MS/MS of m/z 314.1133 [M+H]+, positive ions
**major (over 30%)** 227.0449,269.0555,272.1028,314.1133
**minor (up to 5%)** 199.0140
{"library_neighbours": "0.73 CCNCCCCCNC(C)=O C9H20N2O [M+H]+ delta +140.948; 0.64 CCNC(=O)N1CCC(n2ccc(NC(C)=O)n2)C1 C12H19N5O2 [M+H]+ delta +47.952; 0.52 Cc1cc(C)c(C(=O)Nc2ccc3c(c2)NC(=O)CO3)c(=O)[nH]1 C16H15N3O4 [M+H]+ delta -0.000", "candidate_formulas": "C14H17F2N3OS (-0.1 ppm), C12H19F3NO3P (+1.8 ppm), C9H17F6N3S (+4.1 ppm); 23 CHNOPSFCl formulas within 5 ppm", "formula": "C14H17F2N3OS", "fragments": "272.1028 C12H16F2N3S+, 269.0555 C12H11F2N2OS+, 227.0449 C10H9F2N2S+", "neutral_losses": "C2H2O (ketene) to 272.1028, C2H7N (dimethylamine or ethylamine) to 269.0555", "smiles": "CC(=O)N(CCCN(C)C)c1nc2c(F)cc(F)cc2s1", "instrument": "Orbitrap ID-X", "collision_energy": "20% (normalized)"}
